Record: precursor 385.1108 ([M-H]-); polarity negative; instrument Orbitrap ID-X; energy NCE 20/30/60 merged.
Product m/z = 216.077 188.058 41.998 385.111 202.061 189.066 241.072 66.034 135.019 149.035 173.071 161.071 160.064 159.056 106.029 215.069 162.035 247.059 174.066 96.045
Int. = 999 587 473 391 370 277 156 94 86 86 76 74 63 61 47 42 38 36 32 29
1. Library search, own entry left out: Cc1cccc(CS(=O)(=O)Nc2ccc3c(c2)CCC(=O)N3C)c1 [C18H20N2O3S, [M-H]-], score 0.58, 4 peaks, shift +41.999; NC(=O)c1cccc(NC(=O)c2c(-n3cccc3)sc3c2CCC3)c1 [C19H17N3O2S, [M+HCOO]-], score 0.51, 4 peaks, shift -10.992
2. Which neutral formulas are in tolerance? C12H13F3N10O2 (+1.5 ppm), C14H19FN6O4S (+2.1 ppm), C19H16F2N4O3 (-2.5 ppm), C12H21F2N4O6P (+3.6 ppm), C11H17F3N6O6 (+4.9 ppm); 76 CHNOPSFCl formulas within 5 ppm
3. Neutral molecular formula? C19H16F2N4O3
4. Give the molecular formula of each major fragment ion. 241.072 C12H9N4O2-, 216.077 C11H10N3O2-, 202.061 C10H8N3O2-, 188.058 C10H8N2O2-, 41.998 CNO-
5. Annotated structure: O=C(Cn1cc(-c2nc(C3CC3)no2)ccc1=O)NCc1ccc(F)cc1F
